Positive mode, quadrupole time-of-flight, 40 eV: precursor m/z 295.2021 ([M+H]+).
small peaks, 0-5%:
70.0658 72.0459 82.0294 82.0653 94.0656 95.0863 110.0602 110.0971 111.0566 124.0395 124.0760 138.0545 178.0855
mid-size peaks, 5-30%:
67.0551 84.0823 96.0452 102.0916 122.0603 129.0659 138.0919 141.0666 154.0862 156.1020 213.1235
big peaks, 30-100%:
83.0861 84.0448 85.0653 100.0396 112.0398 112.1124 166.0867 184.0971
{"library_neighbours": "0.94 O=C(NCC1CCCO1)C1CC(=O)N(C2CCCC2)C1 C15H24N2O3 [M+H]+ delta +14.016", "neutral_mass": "294.1943", "candidate_formulas": "C16H26N2O3 (+1.6 ppm), C14H31O4P (-4.0 ppm), C16H29ClF2 (+7.6 ppm), C16H26F4 (-7.6 ppm); 14 CHNOPSFCl formulas within 10 ppm", "formula": "C16H26N2O3", "fragments": "166.0867 C9H12NO2+; 112.1124 C7H14N+; 85.0653 C5H9O+", "smiles": "O=C(NCC1CCCO1)C1CC(=O)N(C2CCCCC2)C1", "name": "1-cyclohexyl-5-oxo-N-[(oxolan-2-yl)methyl]pyrrolidine-3-carboxamide"}
